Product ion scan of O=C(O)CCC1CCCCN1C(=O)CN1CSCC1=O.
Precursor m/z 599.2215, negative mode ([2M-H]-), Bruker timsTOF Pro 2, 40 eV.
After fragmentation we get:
• 299.1072	100
• 156.1031	22
• 225.1237	3
CCS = 235.2
